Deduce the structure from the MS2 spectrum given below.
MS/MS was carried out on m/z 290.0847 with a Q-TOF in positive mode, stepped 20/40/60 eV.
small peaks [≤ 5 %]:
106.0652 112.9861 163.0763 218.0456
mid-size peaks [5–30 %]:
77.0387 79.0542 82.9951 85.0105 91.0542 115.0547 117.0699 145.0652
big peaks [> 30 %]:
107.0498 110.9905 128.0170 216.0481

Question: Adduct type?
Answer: [M+H]+
Question: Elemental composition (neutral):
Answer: C15H15NO3S
Question: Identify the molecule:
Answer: 2-methyl-3-phenyl-3-[(thiophen-2-yl)formamido]propanoic acid
Question: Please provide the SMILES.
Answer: CC(C(=O)O)C(NC(=O)c1cccs1)c1ccccc1
